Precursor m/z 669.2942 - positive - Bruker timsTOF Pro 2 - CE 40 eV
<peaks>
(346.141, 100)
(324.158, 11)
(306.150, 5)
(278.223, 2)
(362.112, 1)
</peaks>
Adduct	[2M+Na]+
Formula	C20H21NO3
Smiles	CCN(C(=O)C1Cc2ccccc2C(=O)O1)c1cc(C)ccc1C
Name	N-(2,5-dimethylphenyl)-N-ethyl-1-oxo-3,4-dihydro-1H-2-benzopyran-3-carboxamide
